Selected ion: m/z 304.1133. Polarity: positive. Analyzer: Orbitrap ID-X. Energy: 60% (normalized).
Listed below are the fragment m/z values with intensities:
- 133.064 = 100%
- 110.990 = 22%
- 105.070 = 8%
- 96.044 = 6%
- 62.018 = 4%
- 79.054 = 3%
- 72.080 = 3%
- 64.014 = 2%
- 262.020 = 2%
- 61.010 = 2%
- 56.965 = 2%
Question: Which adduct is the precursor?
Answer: [M+H]+
Question: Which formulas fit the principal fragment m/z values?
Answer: 133.064 C9H9O+, 105.070 C8H9+
Question: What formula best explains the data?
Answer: C17H15F2NO2
Question: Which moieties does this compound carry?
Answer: amide; benzene ring; aryl fluoride
Question: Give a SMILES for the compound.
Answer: O=C(CCc1ccc2c(c1)CCO2)Nc1cc(F)ccc1F
Question: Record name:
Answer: N-(2,5-difluorophenyl)-3-(2,3-dihydro-1-benzofuran-5-yl)propanamide
